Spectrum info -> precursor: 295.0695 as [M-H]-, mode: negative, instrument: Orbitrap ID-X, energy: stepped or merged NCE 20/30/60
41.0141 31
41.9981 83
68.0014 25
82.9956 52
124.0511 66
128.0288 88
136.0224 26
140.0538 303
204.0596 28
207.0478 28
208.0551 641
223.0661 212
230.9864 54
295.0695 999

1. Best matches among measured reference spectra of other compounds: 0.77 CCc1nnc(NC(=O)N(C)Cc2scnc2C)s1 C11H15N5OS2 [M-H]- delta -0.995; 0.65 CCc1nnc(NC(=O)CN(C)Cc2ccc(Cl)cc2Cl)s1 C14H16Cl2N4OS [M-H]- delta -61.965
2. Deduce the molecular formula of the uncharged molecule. C12H16N4OS2
3. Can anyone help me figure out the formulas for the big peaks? 140.0538 C7H10NS-, 128.0288 C4H6N3S-, 82.9956 C4H3S-, 41.9981 CNO-, 41.0141 CHN2-
4. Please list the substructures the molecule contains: urea, thiophene
5. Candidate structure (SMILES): CCc1nnc(NC(=O)N(C)C(C)c2cccs2)s1
